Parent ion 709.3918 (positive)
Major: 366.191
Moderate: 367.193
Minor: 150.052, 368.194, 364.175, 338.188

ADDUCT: [2M+Na]+
FORMULA: C18H25N5O2
INSTRUMENT: Bruker timsTOF Pro 2
COLLISION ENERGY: stepped 20/40/60 eV
CCS: 286.7
